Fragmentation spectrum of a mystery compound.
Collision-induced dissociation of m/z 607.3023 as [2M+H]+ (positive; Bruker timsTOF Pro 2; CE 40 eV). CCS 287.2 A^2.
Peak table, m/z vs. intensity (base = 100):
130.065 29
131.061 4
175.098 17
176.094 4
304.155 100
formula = C18H17N5
smiles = Cn1cnnc1-c1cccc(NCc2cccc3cc[nH]c23)c1
